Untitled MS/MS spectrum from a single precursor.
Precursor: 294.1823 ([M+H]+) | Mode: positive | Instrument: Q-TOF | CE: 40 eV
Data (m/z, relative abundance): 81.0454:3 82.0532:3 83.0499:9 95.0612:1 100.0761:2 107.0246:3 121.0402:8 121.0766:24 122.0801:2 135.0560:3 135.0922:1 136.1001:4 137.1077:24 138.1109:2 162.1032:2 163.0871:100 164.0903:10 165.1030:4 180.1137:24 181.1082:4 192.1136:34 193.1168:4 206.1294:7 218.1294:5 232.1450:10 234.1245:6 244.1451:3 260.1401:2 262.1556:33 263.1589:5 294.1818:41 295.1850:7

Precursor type [M+H]+; M(neutral) = 294.1823 - 1.0073 = 293.1750 Da.
10 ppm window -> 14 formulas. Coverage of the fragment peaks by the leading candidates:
C15H23N3O3 +3.7 ppm, 89%
C13H20FN7 -4.8 ppm, 24%
C9H24N7O2P +7.2 ppm, 46%
C8H20FN9O2 +9.0 ppm, 83%
Since C15H23N3O3 explains more fragment intensity than any rival, it was chosen (+3.7 ppm, RDBE 6).
Annotated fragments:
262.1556 C14H20N3O2+, loss of methanol (CH4O)
192.1136 C10H14N3O+, loss of C5H10O2
180.1137 C9H14N3O+, loss of C6H10O2
163.0871 C9H11N2O+, loss of C6H13NO2
121.0766 C7H9N2+, loss of C8H15NO3
Portions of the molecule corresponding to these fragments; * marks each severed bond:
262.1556 *C1CCOCC1NC(=O)c1cnc2n1CCCCC2
192.1136 *C(*)NC(=O)c1cnc2n1CCCCC2
180.1137 *NC(=O)c1cnc2n1CCCCC2
163.0871 *C(=O)c1cnc2n1CCCCC2
Thus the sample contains rac-N-[(3R,4R)-4-methoxyoxan-3-yl]-5H,6H,7H,8H,9H-imidazo[1,2-a]azepine-3-carboxamide (C15H23N3O3), drawn as COC1CCOCC1NC(=O)c1cnc2n1CCCCC2.
